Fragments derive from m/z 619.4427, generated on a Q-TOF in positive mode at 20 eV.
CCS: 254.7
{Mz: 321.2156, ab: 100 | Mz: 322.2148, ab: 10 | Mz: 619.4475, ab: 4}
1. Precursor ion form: [2M+Na]+
2. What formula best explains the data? C16H30N2O3
